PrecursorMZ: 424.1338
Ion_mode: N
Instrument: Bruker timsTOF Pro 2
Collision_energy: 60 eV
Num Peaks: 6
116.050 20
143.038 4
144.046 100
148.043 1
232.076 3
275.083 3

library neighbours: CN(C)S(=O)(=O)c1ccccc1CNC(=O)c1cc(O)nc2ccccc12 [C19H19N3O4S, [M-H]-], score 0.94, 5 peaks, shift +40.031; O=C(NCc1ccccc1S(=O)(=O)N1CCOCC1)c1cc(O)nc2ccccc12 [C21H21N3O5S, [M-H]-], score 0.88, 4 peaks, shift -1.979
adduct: [M-H]-
neutral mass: 425.1409
candidate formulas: C22H23N3O4S (+0.4 ppm), C13H29ClFN3O7S (+2.8 ppm), C13H30F2N3O4PS2 (+6.4 ppm), C13H26ClF2N3O8 (+8.1 ppm); 190 CHNOPSFCl formulas within 10 ppm
formula: C22H23N3O4S
fragments: 144.046 C9H6NO-; 116.050 C8H6N-
smiles: C(=O)(NCc1ccccc1S(=O)(=O)N1CCCCC1)c1cc(O)nc2ccccc12
name: 2-hydroxy-N-{[2-(piperidine-1-sulfonyl)phenyl]methyl}quinoline-4-carboxamide
